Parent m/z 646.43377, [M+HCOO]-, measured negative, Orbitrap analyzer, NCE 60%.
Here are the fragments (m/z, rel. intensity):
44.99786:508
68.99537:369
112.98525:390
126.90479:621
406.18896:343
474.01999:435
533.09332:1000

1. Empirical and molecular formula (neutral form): C36H59NO6
2. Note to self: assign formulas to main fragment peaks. 44.99786 CHO2-
3. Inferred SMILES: C=C(C)C1CCC2(C(=O)OCC(N)(CO)CO)CCC3(C)C(CCC4C5(C)CCC(OC(C)=O)C(C)(C)C5CCC43C)C12
